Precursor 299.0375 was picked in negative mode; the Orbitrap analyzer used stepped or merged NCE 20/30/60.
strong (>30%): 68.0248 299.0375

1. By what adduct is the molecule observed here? [M-H]-
2. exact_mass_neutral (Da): 300.0448
3. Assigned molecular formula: C11H13ClN4O2S
4. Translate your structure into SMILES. CC(CNS(=O)(=O)c1ccc(Cl)cc1)n1cncn1
